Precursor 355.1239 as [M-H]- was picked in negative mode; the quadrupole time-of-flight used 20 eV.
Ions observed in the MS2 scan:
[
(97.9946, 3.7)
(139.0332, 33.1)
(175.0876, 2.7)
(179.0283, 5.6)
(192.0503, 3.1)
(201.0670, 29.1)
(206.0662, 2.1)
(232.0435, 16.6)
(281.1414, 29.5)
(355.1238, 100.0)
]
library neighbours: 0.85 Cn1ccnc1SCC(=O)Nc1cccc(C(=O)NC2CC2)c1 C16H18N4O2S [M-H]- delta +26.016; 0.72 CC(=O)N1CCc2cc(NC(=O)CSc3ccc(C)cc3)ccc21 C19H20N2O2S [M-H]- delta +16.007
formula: C18H20N4O2S
smiles: O=C(CSc1nccn1C1CC1)Nc1cccc(C(=O)NC2CC2)c1
